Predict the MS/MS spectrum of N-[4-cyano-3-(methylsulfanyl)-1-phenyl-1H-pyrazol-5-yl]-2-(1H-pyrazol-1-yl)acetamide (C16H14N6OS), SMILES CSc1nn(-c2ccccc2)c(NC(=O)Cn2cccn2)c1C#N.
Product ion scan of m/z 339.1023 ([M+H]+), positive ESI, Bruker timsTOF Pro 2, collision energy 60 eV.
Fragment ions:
MZ	Height [%]
77.0393	12
81.0452	100
116.0499	4
119.0612	7
129.0452	4
131.0609	11
141.0460	5
142.0529	4
156.0564	5
167.0486	6
168.0554	8
195.0668	13
